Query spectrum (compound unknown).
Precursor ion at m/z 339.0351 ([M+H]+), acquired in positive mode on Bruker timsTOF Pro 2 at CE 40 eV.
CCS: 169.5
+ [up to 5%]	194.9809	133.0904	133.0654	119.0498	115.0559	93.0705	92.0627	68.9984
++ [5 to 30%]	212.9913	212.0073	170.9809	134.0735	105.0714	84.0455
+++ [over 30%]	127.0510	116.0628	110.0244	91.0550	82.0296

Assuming [M+H]+, what neutral mass results? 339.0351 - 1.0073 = 338.0278 Da.
Elemental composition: C14H15BrN2O3, +3.6 ppm, RDBE 8.
How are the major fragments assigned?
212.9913 C9H10BrO+, loss of C5H6N2O2
212.0073 C9H11BrN+, loss of C5H5NO3
170.9809 C7H8Br+, loss of C7H8N2O3
134.0735 C9H10O+, loss of C5H6BrN2O2
127.0510 C5H7N2O2+, loss of C9H9BrO
116.0628 C9H8+, loss of C5H8BrN2O3
110.0244 C5H4NO2+, loss of C9H12BrNO
84.0455 C4H6NO+, loss of C10H10BrNO2
82.0296 C4H4NO+, loss of C10H12BrNO2
Portions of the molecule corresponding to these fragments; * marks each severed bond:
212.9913 *C(C)(CO)c1cccc(Br)c1
212.0073 *CC(C)(N*)c1cccc(Br)c1
134.0735 *c1cccc(C(*)(C)CO)c1
127.0510 *NC(=O)c1conc1C
Thus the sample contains N-[2-(3-bromophenyl)-1-hydroxypropan-2-yl]-3-methyl-1,2-oxazole-4-carboxamide (C14H15BrN2O3), drawn as Cc1nocc1C(=O)NC(C)(CO)c1cccc(Br)c1.
